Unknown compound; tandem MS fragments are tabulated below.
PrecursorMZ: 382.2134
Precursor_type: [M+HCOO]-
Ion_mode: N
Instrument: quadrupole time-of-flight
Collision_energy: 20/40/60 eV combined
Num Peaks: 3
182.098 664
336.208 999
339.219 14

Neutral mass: 337.2154. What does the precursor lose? CH2O2 (formic acid from the adduct) to 336.208. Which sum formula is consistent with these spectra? C21H27N3O. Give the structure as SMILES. C1(c2cc(C(=O)NCC3CCCN(C)C3)c3cc(C)ccc3n2)CC1.
